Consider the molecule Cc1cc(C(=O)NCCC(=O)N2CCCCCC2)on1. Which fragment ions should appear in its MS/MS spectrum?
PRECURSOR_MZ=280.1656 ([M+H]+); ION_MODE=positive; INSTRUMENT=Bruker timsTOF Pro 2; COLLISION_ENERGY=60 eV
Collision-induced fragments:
- ≤ 5 %: 126.092	127.050
- 5–30 %: 83.085	98.097	100.113	154.123
- > 30 %: 82.029	110.024
CCS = 168.1
